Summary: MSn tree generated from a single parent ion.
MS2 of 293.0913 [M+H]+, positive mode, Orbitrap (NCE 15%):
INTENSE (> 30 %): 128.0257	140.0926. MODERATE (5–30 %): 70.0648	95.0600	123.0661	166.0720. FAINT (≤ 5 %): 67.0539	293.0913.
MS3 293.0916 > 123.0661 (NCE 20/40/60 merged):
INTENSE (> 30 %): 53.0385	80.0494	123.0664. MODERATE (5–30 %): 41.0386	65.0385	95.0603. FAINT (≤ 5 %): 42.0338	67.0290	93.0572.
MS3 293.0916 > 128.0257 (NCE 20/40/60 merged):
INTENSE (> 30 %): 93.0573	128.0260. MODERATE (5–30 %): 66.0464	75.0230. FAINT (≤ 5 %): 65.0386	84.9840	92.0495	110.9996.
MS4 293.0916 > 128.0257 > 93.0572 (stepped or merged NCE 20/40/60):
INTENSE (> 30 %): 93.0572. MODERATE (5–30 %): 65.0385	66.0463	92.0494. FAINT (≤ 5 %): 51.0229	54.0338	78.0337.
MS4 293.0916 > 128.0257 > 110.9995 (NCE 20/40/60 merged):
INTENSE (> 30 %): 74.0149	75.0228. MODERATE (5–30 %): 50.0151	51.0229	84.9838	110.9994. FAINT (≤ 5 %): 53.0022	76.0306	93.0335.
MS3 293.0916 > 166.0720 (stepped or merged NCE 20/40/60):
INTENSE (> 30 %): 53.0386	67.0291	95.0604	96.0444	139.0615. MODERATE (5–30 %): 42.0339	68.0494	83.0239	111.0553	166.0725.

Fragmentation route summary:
C12H14ClN6O+ -(C7H7ClN2O)-> C5H7N4+
C12H14ClN6O+ -(C6H7N5O)-> C6H7ClN+ -(Cl)-> C6H7N+
C12H14ClN6O+ -(C6H7N5O)-> C6H7ClN+ -(H3N)-> C6H4Cl+
C12H14ClN6O+ -(C6H6ClN)-> C6H8N5O+
Deduce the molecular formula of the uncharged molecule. C12H13ClN6O. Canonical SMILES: O=C(Nc1cccc(Cl)c1)NC1(c2nn[nH]n2)CCC1.
